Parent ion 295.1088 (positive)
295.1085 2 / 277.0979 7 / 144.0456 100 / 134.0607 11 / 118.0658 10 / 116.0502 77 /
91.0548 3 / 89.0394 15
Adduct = [M+H]+
Formula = C17H14N2O3
Precursor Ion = C17H15N2O3+
Smiles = C(=O)(O)c1ccc(C)c(NC(=O)c2cccc3cc[nH]c23)c1
Name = 3-(1H-indole-7-amido)-4-methylbenzoic acid
Instrument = Bruker timsTOF Pro 2
Collision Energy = stepped 20/40/60 eV
Ccs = 171.4
